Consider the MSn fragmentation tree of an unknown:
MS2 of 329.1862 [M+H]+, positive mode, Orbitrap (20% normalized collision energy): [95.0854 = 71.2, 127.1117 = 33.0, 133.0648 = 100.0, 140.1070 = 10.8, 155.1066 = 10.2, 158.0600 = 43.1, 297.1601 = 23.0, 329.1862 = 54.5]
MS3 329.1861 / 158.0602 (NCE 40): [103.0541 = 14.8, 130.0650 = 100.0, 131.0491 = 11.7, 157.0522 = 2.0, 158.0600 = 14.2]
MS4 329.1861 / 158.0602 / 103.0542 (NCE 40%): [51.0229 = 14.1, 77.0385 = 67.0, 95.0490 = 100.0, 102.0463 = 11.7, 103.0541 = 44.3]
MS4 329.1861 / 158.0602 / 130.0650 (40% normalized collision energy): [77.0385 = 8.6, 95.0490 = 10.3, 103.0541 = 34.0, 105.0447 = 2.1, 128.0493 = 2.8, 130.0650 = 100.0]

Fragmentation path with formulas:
C19H25N2O3+, minus C9H17NO2 gives C10H8NO+, minus C2HNO gives C8H7+
C19H25N2O3+, minus C9H17NO2 gives C10H8NO+, minus CO gives C9H8N+
Q: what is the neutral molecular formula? C19H24N2O3
Predicted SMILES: COCCC1(c2nc(C3CCOc4ccccc43)no2)CCCC1
